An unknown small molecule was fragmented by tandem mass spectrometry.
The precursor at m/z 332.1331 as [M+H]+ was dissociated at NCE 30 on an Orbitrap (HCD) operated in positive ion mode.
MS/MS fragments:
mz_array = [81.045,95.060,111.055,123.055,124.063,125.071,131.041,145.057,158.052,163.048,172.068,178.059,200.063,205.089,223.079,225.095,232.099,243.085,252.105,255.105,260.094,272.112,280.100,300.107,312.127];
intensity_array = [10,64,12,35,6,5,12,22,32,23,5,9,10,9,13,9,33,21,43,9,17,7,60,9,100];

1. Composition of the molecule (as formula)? C13H16F3N5O2
2. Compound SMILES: C(=O)(NCc1cc(C(F)(F)F)nn1C)C(OC)c1cnn(C)c1
